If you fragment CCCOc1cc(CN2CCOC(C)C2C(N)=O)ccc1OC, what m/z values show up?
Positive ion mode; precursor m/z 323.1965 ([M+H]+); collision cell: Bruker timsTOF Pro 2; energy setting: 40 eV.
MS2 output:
mz,intensity,formula
137.061,100,C8H9O2+
179.107,86,C11H15O2+
122.037,12,C7H6O2+
94.042,3,C6H6O+
Ion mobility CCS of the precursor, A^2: 181.7
